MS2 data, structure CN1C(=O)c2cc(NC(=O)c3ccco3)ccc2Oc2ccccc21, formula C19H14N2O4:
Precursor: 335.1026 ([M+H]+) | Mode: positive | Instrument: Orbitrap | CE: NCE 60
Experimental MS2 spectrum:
- Strong, >30%: 95.0127 [C5H3O2+]
- Medium, 5-30%: 65.0385 [C5H5+],121.0283 [C7H5O2+],195.0917 [C13H11N2+],214.0500 [C12H8NO3+],225.0661 [C13H9N2O2+],239.0817 [C14H11N2O2+]
- Weak, <5%: 130.0652
